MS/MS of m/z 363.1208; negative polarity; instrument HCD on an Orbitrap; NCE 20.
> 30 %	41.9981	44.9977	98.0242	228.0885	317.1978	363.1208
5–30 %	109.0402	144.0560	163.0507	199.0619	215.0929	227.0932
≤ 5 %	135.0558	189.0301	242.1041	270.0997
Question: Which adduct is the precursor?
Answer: [M-H]-
Question: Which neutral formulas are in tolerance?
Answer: C18H16N6O3 (-0.9 ppm), C15H25O8P (-1.7 ppm), C11H21F4N4O3P (-1.8 ppm), C12H17N10O2P (+2.0 ppm); 59 CHNOPSFCl formulas within 5 ppm
Question: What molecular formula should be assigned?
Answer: C18H16N6O3
Question: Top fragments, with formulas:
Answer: 227.0932 C12H11N4O-, 215.0929 C11H11N4O-, 199.0619 C10H7N4O-, 163.0507 C8H7N2O2-, 144.0560 C8H6N3-, 135.0558 C7H7N2O-, 109.0402 C5H5N2O-, 41.9981 CNO-
Question: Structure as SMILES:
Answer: O=C(CCc1nc(-c2ccco2)no1)NCc1ccnc(-n2ccnc2)c1
